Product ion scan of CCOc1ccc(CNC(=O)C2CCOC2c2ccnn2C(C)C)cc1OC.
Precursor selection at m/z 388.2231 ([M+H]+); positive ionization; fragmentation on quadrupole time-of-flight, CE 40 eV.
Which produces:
121.076: 84 | 122.036: 26 | 137.060: 999 | 139.087: 26 | 165.092: 301
Ion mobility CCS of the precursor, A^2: 186.9
